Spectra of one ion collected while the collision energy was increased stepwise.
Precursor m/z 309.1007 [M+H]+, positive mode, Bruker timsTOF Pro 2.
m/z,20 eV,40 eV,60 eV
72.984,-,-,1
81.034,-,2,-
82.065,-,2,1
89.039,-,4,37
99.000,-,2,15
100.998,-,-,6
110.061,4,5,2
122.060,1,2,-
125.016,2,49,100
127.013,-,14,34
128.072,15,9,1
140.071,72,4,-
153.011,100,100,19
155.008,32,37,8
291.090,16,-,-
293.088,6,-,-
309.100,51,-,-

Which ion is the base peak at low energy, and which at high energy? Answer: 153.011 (C8H6ClO+) and 125.016 (C7H6Cl+), respectively.
1. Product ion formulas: 291.090 C15H16ClN2O2+; 153.011 C8H6ClO+; 140.071 C7H10NO2+; 128.072 C6H10NO2+; 125.016 C7H6Cl+; 89.039 C7H5+
2. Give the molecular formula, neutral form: C15H17ClN2O3
3. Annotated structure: Clc1cc(C(=O)N2CC3(CC(O)CNC3=O)C2)ccc1C
